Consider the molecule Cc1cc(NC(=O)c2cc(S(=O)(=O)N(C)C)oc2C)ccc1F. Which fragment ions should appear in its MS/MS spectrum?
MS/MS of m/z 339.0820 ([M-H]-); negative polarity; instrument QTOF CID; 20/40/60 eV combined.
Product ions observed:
- DOMINANT (>30%): 108.013 [C2H6NO2S-] / 230.062 [C13H9FNO2-]
- INTERMEDIATE (5-30%): 63.964 [O2S-] / 64.971 [HO2S-] / 186.072 [C12H9FN-] / 202.067 [C12H9FNO-] / 275.120 / 339.082 [C15H16FN2O4S-]
